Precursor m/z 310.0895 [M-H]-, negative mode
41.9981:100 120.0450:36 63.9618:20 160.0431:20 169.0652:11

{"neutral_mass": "311.0969", "candidate_formulas": "C13H17F4NOS (+0.3 ppm), C15H15F2NO4 (-0.4 ppm), C11H14FN7OS (+1.0 ppm), C9H16F2N5O3P (+2.9 ppm), C14H13N7S (+4.7 ppm); 27 CHNOPSFCl formulas within 5 ppm", "formula": "C15H15F2NO4", "precursor_ion": "C15H14F2NO4-", "fragments": "120.0450 C7H6NO-, 41.9981 CNO-", "smiles": "O=C(O)c1cccc(C(=O)NCC23OCCCC2C3(F)F)c1", "instrument": "Orbitrap ID-X", "collision_energy": "NCE 60"}
